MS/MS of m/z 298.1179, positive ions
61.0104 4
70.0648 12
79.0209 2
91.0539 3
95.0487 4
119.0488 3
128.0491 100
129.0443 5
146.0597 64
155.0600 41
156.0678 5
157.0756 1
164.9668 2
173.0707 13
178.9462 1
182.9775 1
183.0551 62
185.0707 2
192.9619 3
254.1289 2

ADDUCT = [M+H]+
FORMULA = C16H15N3O3
PRECURSOR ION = C16H16N3O3+
DIAGNOSTIC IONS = 70.0648 = pyrrolinium (proline/pyrrolidine immonium)
SMILES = O=C(O)C1CCCN1C(=O)c1ccc(-c2cncnc2)cc1
INSTRUMENT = Orbitrap ID-X
COLLISION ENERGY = NCE 60%
